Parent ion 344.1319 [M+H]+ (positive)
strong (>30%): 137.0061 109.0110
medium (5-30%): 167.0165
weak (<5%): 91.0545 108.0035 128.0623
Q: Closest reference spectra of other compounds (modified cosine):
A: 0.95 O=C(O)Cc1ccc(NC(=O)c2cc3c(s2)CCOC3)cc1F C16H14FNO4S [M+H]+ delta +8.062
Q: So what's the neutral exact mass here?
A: 343.1242
Q: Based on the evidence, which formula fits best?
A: C19H21NO3S
Q: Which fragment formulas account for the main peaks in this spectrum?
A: 167.0165 C8H7O2S+; 137.0061 C7H5OS+; 109.0110 C6H5S+; 91.0545 C7H7+
Q: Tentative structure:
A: C1Cc2sc(C(=O)N3CCC(CO)(c4ccccc4)C3)cc2CO1
Q: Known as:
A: (3-phenyl-1-{4H,6H,7H-thieno[3,2-c]pyran-2-carbonyl}pyrrolidin-3-yl)methanol
Q: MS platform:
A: Bruker timsTOF Pro 2
Q: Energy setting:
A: 60 eV
Q: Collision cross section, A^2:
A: 181.9
